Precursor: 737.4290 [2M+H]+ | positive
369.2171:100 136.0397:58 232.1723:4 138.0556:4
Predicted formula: C22H28N2O3. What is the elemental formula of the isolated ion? C44H57N4O6+. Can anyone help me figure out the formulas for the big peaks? 369.2171 C22H29N2O3+; 138.0556 C7H8NO2+; 136.0397 C7H6NO2+. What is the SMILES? CCOc1ccc(CCC2CCN(C(=O)c3ccc(=O)n(C)c3)CC2)cc1. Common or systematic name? 5-{4-[2-(4-ethoxyphenyl)ethyl]piperidine-1-carbonyl}-1-methyl-1,2-dihydropyridin-2-one. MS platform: Bruker timsTOF Pro 2. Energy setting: 60 eV. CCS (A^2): 289.7.
